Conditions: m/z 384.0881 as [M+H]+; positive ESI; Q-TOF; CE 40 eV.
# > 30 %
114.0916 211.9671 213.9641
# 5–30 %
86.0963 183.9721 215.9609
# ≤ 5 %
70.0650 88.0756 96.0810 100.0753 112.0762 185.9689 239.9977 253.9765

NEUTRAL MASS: 383.0803
PRECURSOR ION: C17H20Cl2N3O3+
FRAGMENTS: 211.9671 C9H4Cl2NO+, 183.9721 C8H4Cl2N+, 114.0916 C6H12NO+, 88.0756 C4H10NO+, 86.0963 C5H12N+
FORMULA: C17H19Cl2N3O3
RDBE: 9
GROUPS: amide, tertiary amine, benzene ring, morpholine, aryl chloride
SMILES: Cc1onc(-c2c(Cl)cccc2Cl)c1C(=O)NCC1CN(C)CCO1
